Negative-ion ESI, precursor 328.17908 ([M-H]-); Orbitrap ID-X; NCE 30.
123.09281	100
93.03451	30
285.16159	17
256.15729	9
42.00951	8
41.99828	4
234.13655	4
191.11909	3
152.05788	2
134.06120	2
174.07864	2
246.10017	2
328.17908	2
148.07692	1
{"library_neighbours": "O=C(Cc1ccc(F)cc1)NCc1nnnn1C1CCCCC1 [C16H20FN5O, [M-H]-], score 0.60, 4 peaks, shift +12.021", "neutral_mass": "329.1852", "candidate_formulas": "C11H29Cl2N7 (+0.6 ppm), C12H26F3N5S (+0.8 ppm), C17H23N5O2 (+3.6 ppm), C13H28FNO7 (+4.2 ppm), C12H29FN3O4P (-4.9 ppm); 11 CHNOPSFCl formulas within 5 ppm", "formula": "C17H23N5O2", "smiles": "CC(Oc1ccccc1)C(=O)NCc1nnnn1C1CCCCC1"}
